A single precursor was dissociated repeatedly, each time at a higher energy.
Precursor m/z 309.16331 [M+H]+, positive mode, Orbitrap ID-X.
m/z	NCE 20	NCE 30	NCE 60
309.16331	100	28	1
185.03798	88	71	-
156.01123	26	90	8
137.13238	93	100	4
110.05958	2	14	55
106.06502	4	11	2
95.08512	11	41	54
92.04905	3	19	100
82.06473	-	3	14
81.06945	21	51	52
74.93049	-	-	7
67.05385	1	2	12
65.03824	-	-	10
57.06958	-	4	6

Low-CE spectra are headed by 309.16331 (C16H25N2O2S+); high-CE spectra are headed by 92.04905 (C6H6N+).
fragments	185.03798 C7H9N2O2S+; 156.01123 C6H6NO2S+; 137.13238 C10H17+; 95.08512 C7H11+; 92.04905 C6H6N+; 82.06473 C5H8N+; 81.06945 C6H9+; 67.05385 C5H7+
formula	C16H24N2O2S
class	Benzenesulfonamides
smiles	CC1(C)CC2CC(C)(CN2S(=O)(=O)c2cccc(N)c2)C1
name	3-[(1,3,3-trimethyl-6-azabicyclo[3.2.1]oct-6-yl)sulfonyl]phenylamine
